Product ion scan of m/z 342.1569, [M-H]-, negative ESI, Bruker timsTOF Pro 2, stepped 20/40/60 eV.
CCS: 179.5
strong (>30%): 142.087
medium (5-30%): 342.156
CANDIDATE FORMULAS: C17H21N5O3 (-0.8 ppm), C9H23ClFN9O2 (-1.6 ppm), C11H27Cl2N7O (-3.6 ppm); 41 CHNOPSFCl formulas within 10 ppm
FORMULA: C17H21N5O3
GROUPS: carboxylic acid, urea, pyridine, pyrazole
SMILES: O=C(Nc1cnn(Cc2cccnc2)c1)NC1CCC(C(=O)O)CC1
